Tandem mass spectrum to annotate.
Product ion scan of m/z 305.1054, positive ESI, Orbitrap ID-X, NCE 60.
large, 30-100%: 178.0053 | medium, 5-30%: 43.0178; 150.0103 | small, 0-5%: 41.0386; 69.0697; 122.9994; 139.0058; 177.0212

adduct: [M+H]+
neutral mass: 304.0979
precursor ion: C16H18ClN2O2+
fragments: 178.0053 C9H5ClNO+; 150.0103 C8H5ClN+; 69.0697 C5H9+
formula: C16H17ClN2O2
rdbe: 9
groups: amide; benzene ring; aryl chloride
smiles: Cc1onc(-c2ccccc2Cl)c1C(=O)NC1CCCC1
